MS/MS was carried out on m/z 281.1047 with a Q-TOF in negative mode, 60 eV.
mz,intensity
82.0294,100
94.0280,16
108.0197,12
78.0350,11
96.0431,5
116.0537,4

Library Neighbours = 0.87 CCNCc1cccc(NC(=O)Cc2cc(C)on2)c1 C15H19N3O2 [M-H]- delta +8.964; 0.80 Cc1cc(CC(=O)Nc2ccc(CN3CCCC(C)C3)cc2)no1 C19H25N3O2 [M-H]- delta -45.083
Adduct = [M-H]-
Formula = C15H14N4O2
Fragments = 108.0197 C4H2N3O-, 94.0280 C5H4NO-, 82.0294 C4H4NO-
Smiles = Cc1cc(CC(=O)Nc2ccnn2-c2ccccc2)no1
